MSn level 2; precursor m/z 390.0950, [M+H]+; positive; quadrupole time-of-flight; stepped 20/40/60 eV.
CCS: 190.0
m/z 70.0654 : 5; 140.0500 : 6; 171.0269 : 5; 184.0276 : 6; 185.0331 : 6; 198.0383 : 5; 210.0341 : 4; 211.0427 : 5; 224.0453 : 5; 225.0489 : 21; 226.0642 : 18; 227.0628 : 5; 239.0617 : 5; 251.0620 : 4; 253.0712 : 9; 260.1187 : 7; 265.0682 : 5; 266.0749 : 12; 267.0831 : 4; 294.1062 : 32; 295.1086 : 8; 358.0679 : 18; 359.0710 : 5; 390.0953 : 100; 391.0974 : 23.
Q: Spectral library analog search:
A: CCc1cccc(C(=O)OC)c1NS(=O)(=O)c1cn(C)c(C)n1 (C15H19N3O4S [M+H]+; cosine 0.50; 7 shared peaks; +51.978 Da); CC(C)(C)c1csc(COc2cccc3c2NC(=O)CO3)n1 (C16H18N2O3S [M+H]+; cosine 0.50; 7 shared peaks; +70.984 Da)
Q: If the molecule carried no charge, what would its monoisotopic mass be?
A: 389.0868
Q: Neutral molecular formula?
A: C18H19N3O3S2
Q: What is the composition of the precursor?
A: C18H20N3O3S2+
Q: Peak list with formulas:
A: 358.0679 C17H16N3O2S2+, 294.1062 C17H16N3S+, 225.0489 C13H9N2S+
Q: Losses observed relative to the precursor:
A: CH4O (methanol) to 358.0679
Q: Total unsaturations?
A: 11
Q: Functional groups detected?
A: sulfone; methoxy; benzene ring; thiophene; pyrimidine
Q: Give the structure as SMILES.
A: COCc1nc(N2CCS(=O)(=O)CC2)c2c(-c3ccccc3)csc2n1
